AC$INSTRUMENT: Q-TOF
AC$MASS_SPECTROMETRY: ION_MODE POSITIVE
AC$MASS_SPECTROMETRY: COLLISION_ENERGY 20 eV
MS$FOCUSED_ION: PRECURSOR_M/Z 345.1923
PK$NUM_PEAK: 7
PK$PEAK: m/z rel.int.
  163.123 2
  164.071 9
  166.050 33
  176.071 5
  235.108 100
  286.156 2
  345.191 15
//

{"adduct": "[M+H]+", "neutral_mass": "344.1848", "precursor_ion": "C18H25N4O3+", "fragments": "235.108 C12H15N2O3+; 166.050 C8H8NO3+; 164.071 C9H10NO2+", "formula": "C18H24N4O3", "rdbe": "9", "groups": "amide, pyrrolidine, furan, pyrazole", "smiles": "CC(=O)NCc1ccc(C(=O)N2CCCC2c2c(C)nn(C)c2C)o1"}
